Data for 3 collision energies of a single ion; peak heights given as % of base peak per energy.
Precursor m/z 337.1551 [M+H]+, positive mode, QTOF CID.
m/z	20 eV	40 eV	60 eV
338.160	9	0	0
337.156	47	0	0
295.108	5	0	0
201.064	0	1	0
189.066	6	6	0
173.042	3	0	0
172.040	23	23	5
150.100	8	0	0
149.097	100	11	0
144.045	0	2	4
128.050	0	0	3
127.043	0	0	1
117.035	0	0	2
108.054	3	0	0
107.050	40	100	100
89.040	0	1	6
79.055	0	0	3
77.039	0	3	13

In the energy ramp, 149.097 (C10H13O+) starts as the base peak and 107.050 (C7H7O+) ends as it.
fragments	172.040 C10H6NO2+, 149.097 C10H13O+, 107.050 C7H7O+, 77.039 C6H5+
formula	C20H20N2O3
smiles	CCCOc1ccc(CNC(=O)c2c[nH]c(=O)c3ccccc23)cc1
